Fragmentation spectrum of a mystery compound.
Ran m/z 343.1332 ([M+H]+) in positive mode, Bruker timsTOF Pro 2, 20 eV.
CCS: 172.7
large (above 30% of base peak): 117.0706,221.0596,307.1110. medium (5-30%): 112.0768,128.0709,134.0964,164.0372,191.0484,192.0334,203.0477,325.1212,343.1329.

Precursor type [M+H]+; M(neutral) = 343.1332 - 1.0073 = 342.1259 Da.
Of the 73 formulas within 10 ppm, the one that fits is C15H22N2O5S (+2.9 ppm, RDBE 6).
Product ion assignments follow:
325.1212 C15H21N2O4S+, loss of water (H2O)
307.1110 C15H19N2O3S+, loss of two waters (H4O2)
192.0334 C6H10NO4S+, loss of C9H13NO
134.0964 C9H12N+, loss of C6H11NO5S
117.0706 C9H9+, loss of C6H14N2O5S
Assigned: 1-[(2-hydroxy-3-phenylpropyl)sulfamoyl]piperidine-3-carboxylic acid / C15H22N2O5S / O=C(O)C1CCCN(S(=O)(=O)NCC(O)Cc2ccccc2)C1
